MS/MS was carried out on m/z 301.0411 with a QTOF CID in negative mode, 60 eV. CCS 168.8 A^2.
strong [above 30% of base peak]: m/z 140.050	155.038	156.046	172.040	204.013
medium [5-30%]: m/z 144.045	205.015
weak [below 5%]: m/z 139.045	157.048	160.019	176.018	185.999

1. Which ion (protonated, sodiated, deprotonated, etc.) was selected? [M-H]-
2. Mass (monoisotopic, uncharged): 302.0474
3. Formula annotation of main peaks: 204.013 C10H6NO2S-, 176.018 C9H6NOS-, 140.050 C10H6N-
4. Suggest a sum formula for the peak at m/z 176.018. C9H6NOS-
5. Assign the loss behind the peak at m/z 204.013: C3H3N3O
6. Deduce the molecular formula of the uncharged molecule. C13H10N4O3S
7. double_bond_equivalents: 11
8. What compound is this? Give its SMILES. c1ccc2cccc3c2c1S(=O)(=O)N3Cc1nc(=O)[nH][nH]1
